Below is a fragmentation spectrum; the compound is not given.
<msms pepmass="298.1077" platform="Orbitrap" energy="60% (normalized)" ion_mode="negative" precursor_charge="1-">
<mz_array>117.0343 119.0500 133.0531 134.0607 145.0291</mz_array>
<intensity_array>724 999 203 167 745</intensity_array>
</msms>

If [M-H]- is correct, the neutral compound is 298.1077 + 1.0073 = 299.1150 Da.
17 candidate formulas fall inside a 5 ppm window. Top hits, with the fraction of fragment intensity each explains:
C12H18ClN5O2 +0.2 ppm, 100%
C11H18N5O3P +0.8 ppm, 100%
C10H14FN7O3 +2.5 ppm, 100%
C17H17NO4 -2.6 ppm, 100%
Coverage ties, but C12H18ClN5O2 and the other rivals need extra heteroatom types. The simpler C17H17NO4 is right (-2.6 ppm; RDBE 10).
Diagnostic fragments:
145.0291 C9H5O2-, loss of C8H11NO2
134.0607 C8H8NO-, loss of C9H8O3
133.0531 C8H7NO-, loss of C9H9O3
119.0500 C8H7O-, loss of C9H9NO3
117.0343 C8H5O-, loss of C9H11NO3
Producer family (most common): Solanaceae
The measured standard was N-trans-p-Coumaroyloctopamine (C17H17NO4), SMILES O=C(C=Cc1ccc(O)cc1)NCC(O)c1ccc(O)cc1.
